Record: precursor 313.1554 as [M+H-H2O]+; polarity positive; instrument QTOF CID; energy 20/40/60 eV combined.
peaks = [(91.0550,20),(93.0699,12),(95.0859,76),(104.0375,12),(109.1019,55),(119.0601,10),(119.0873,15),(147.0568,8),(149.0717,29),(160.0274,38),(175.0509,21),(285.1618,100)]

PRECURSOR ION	C18H21N2O3+
FRAGMENTS	285.1618 C17H21N2O2+, 109.1019 C8H13+, 95.0859 C7H11+
FORMULA	C18H22N2O4
GROUPS	carboxylic acid; amide; methoxy; nitrile; benzene ring
SMILES	COc1ccc(C#N)cc1NC(=O)CC1(C(=O)O)CCCCCC1
